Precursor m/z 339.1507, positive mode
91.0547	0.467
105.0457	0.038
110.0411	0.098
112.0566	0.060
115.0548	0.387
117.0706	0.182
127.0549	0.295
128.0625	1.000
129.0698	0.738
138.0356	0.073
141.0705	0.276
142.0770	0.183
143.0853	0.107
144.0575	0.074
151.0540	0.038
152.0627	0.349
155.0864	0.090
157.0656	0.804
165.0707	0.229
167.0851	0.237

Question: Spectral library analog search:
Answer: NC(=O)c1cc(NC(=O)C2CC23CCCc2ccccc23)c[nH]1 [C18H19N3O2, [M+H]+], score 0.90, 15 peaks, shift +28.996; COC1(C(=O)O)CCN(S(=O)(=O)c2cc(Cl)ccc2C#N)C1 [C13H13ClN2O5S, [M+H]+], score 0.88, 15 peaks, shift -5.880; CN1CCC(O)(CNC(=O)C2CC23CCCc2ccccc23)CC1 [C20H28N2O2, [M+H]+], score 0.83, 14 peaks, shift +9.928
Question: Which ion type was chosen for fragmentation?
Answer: [M+H]+
Question: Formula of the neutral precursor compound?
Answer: C20H19FN2O2
Question: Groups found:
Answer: amide, benzene ring, aryl fluoride
Question: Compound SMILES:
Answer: NC(=O)c1cc(NC(=O)C2CC23CCCc2ccccc23)ccc1F
Question: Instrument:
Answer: Bruker timsTOF Pro 2
Question: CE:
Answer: 60 eV
Question: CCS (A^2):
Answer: 192.1
